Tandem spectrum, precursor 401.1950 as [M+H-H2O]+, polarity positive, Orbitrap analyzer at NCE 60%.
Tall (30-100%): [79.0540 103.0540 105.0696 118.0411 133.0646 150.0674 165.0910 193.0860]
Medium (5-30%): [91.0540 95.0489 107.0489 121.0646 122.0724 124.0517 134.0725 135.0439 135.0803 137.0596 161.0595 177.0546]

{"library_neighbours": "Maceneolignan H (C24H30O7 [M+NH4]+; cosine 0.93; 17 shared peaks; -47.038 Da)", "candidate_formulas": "C11H31ClN10O3S (-1.7 ppm), C23H30O7 (-2.1 ppm), C16H36ClN2O6P (-4.0 ppm); 67 CHNOPSFCl formulas within 5 ppm", "formula": "C23H30O7", "fragments": "193.0860 C11H13O3+, 165.0910 C10H13O2+, 133.0646 C9H9O+, 118.0411 C8H6O+, 105.0696 C8H9+", "diagnostic_ions": "91.0540 = benzyl/tropylium", "smiles": "C=CCc1cc(OC)c(OC(C)C(O)c2cc(OC)c(OC)c(OC)c2)c(OC)c1", "name": "2-(4-Allyl-2,6-dimethoxyphenoxy)-1-(3,4,5-trimethoxyphenyl)-1-propanol"}
